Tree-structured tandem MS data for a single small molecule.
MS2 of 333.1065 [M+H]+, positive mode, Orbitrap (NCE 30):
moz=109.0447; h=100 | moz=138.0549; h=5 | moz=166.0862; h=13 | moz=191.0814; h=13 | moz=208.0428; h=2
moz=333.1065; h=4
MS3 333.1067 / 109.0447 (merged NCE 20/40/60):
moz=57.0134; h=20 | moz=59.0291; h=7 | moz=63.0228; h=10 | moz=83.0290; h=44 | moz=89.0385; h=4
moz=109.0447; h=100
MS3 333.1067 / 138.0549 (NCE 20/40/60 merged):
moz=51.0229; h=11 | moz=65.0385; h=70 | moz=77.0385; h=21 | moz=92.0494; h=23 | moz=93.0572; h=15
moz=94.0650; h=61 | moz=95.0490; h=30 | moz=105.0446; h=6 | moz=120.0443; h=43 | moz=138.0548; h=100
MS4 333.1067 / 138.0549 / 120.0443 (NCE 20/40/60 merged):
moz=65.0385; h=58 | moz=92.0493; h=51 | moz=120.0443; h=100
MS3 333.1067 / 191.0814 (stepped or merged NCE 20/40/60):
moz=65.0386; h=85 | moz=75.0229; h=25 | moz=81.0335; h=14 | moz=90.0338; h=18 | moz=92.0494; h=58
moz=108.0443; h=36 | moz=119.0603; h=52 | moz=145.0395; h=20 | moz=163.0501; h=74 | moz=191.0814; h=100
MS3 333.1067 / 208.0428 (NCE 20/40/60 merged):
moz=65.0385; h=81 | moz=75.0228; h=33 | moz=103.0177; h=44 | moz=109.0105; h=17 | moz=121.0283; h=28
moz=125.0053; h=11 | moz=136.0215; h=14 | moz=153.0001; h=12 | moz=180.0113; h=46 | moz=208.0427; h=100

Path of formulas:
C17H18FN2O2S+, minus C10H12N2O2S gives C7H6F+
C17H18FN2O2S+, minus C10H10FNS gives C7H8NO2+, minus H2O gives C7H6NO+
C17H18FN2O2S+, minus C7H8FN gives C10H10NO2S+
FORMULA	C17H17FN2O2S
SMILES	CCOC(=O)c1ccc(NC(=S)NCc2ccc(F)cc2)cc1
